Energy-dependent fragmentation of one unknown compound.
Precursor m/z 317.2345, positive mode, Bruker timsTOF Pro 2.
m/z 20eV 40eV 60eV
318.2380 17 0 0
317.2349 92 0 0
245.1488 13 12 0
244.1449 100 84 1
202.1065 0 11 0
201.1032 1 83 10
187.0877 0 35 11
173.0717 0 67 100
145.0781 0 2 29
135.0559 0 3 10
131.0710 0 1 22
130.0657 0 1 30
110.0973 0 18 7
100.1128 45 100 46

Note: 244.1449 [C14H18N3O+] is the top peak at low CE, replaced by 173.0717 [C10H9N2O+] once the energy is high.
{"adduct": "[M+H]+", "fragments": "244.1449 C14H18N3O+, 201.1032 C12H13N2O+, 187.0877 C11H11N2O+, 173.0717 C10H9N2O+, 145.0781 C9H9N2+, 110.0973 C7H12N+, 100.1128 C6H14N+", "formula": "C18H28N4O", "smiles": "CCN(CC)CCN1CCC(n2c(=O)[nH]c3ccccc32)CC1"}
